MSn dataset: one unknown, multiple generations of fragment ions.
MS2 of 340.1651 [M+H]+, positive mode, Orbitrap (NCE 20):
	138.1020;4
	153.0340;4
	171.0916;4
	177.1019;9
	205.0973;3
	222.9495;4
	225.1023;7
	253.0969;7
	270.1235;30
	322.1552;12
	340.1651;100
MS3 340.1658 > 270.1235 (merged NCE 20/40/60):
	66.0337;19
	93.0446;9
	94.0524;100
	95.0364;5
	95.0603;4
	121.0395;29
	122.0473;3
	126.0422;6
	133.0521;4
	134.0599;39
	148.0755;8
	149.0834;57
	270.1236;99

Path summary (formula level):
C19H22N3O3+ -(C4H6O)-> C15H16N3O2+
Q: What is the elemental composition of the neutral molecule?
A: C19H21N3O3
Q: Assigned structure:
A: COc1ccc2c(c1)CCN2C(=O)c1ccnc(NC(=O)C(C)C)c1
